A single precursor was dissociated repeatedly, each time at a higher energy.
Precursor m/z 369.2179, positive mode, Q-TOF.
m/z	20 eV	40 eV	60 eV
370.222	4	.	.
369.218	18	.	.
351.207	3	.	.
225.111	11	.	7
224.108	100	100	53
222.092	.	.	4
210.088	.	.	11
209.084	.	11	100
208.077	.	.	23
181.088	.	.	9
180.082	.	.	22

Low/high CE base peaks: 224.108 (C15H14NO+) / 209.084 (C14H11NO+).
{"adduct": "[M+H]+", "fragments": "224.108 C15H14NO+, 209.084 C14H11NO+, 208.077 C14H10NO+, 180.082 C13H10N+", "formula": "C22H28N2O3", "smiles": "Cc1cccc(Nc2ccccc2C(=O)NCC2(CO)CCOCC2)c1C"}
